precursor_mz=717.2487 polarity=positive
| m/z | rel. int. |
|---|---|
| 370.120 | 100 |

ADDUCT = [2M+Na]+
NEUTRAL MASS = 347.1304
FORMULA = C17H21N3O3S
INSTRUMENT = Bruker timsTOF Pro 2
COLLISION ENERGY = 20 eV
CCS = 258.1
